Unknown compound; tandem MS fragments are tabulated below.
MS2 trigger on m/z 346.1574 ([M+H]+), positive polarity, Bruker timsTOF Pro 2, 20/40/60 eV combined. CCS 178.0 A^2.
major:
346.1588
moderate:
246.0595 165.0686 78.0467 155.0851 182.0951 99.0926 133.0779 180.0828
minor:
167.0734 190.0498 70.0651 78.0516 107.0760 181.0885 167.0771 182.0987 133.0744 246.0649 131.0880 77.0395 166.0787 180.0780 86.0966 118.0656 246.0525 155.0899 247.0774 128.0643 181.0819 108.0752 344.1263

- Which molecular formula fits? C18H23N3O2S
- SMILES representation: CN1CCN(Cc2cccc(NS(=O)(=O)c3ccccc3)c2)CC1
